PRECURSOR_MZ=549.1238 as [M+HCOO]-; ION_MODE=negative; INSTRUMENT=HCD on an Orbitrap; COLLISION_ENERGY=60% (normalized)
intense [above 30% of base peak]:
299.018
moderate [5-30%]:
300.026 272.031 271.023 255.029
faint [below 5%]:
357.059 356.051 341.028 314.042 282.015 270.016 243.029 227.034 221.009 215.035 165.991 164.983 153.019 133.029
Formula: C24H24O12
Smiles: COc1cc(O)c2c(=O)c(OC3OC(C)C(O)C(O)C3O)c(-c3ccc(O)cc3)oc2c1OC(C)=O
